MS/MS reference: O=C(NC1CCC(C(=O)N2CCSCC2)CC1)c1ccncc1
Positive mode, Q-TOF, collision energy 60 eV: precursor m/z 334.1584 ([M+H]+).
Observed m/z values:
76.022 14 C2H6NS+
77.039 8 C6H5+
78.034 100 C5H4N+
79.055 49 C6H7+
80.050 60 C5H6N+
81.070 79 C6H9+
95.061 37 C5H7N2+
96.045 12 C5H6NO+
104.054 43 C4H10NS+
106.029 78 C6H4NO+
123.056 83 C6H7N2O+
130.032 7 C5H8NOS+
CCS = 187.2
